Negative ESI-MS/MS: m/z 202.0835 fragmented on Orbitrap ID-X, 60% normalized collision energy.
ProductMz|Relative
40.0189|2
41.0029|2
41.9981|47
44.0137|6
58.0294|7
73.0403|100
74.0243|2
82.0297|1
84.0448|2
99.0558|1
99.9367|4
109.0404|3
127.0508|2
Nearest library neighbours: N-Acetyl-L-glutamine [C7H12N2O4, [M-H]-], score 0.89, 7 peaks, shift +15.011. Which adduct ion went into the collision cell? [M-H]-. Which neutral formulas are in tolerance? C7H13N3O4 (+0.8 ppm). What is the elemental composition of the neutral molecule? C7H13N3O4. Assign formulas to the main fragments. 73.0403 C2H5N2O-, 58.0294 C2H4NO-, 44.0137 CH2NO-, 41.9981 CNO-. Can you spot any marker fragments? 74.0243 = glycinate; 41.9981 = cyanate. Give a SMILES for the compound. NC(=O)CCC(NC(=O)CN)C(=O)O. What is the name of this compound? Glycyl-l-glutamine.
